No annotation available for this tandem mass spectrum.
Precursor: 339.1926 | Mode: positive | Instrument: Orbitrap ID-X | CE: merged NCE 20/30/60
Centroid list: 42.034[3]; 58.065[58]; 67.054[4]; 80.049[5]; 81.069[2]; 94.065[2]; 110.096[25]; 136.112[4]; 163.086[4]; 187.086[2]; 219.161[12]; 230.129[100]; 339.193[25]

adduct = [M+H]+
formula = C18H22N6O
smiles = N#Cc1ccnc(OCC2CCCN(Cc3nnc4n3CCC4)C2)c1
